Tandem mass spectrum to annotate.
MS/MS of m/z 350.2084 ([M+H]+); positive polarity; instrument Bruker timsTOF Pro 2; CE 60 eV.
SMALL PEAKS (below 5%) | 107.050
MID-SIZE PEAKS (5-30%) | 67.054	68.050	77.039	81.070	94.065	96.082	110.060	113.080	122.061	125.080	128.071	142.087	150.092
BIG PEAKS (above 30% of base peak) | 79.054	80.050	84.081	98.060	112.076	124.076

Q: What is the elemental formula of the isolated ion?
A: C18H28N3O4+
Q: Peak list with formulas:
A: 124.076 C7H10NO+, 80.050 C5H6N+, 79.054 C6H7+
Q: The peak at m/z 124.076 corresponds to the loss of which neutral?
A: C11H18N2O3
Q: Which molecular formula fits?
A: C18H27N3O4
Q: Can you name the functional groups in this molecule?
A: carboxylic acid, amide, urea, piperidine, pyrrolidine
Q: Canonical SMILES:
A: O=C(O)C1CC2CCC1N2C(=O)C1CCN(C(=O)N2CCCC2)CC1
